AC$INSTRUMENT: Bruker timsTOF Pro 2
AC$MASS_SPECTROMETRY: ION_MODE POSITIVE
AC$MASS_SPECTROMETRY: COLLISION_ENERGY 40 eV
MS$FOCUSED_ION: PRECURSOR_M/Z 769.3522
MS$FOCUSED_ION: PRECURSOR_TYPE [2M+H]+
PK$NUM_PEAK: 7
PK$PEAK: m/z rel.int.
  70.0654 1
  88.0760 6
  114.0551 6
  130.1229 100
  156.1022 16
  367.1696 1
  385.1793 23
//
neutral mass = 384.1719
fragments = 385.1793 C18H29N2O5S+, 156.1022 C8H14NO2+, 130.1229 C7H16NO+, 114.0551 C5H8NO2+, 88.0760 C4H10NO+
formula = C18H28N2O5S
groups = sulfone, methoxy, urea, benzene ring
smiles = COCCS(=O)(=O)c1ccc(CNC(=O)N2CCC(C)OC(C)C2)cc1
